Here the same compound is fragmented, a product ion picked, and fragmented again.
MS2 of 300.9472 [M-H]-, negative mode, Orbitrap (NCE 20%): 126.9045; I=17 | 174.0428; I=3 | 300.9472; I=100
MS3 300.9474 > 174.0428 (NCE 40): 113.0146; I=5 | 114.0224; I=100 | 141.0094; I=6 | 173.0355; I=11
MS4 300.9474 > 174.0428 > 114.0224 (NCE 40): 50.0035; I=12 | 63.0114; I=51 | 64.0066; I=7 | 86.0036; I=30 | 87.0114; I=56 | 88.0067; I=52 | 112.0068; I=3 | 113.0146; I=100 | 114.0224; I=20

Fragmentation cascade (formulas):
C9H6IN2O2- -(I)-> C9H6N2O2- -(C2H4O2)-> C7H2N2-
{"formula": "C9H7IN2O2", "smiles": "COC(=O)c1ccc2c(I)[nH]nc2c1", "name": "Methyl 3-iodo-1H-indazole-6-carboxylate"}
